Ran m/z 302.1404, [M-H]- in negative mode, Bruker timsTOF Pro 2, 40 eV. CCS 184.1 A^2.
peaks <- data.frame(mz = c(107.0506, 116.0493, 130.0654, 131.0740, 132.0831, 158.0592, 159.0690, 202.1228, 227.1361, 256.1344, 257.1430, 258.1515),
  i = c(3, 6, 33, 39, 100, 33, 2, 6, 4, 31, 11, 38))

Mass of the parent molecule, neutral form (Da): 303.1471
Give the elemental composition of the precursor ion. C17H20NO4-
Major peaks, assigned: 258.1515 C16H20NO2-; 257.1430 C16H19NO2-; 256.1344 C16H18NO2-; 202.1228 C13H16NO-; 132.0831 C9H10N-; 131.0740 C9H9N-; 130.0654 C9H8N-; 116.0493 C8H6N-
What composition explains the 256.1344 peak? C16H18NO2-
Which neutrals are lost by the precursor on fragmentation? CO2 (carbon dioxide) to 258.1515, CH2O2 (formic acid (or H2O + CO)) to 256.1344
What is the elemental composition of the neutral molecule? C17H21NO4
How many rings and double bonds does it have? 8
Q: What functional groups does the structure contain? carboxylic acid; amide; benzene ring
Which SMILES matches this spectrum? O=C(CCC1CCCO1)Nc1ccc(C2CC2C(=O)O)cc1
